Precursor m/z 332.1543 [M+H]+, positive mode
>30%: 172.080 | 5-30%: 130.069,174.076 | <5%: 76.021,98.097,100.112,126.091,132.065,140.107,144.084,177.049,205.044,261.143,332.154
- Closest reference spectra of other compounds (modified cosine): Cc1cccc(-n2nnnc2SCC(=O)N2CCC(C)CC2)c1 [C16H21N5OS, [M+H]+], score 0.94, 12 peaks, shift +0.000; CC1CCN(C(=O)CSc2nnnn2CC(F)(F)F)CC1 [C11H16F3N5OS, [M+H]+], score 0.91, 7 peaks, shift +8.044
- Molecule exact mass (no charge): 331.1467
- What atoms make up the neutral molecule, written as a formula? C16H21N5OS
- What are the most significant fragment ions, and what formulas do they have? 172.080 C8H14NOS+, 130.069 C6H12NS+, 98.097 C6H12N+
- Give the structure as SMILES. Cc1cccc(-n2nnnc2SCC(=O)N2CCCCCC2)c1
- Title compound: 1-(azepan-1-yl)-2-{[1-(3-methylphenyl)-1H-1,2,3,4-tetrazol-5-yl]sulfanyl}ethan-1-one
- Which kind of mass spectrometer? Bruker timsTOF Pro 2
- Collision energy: 20 eV
- CCS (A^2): 180.8
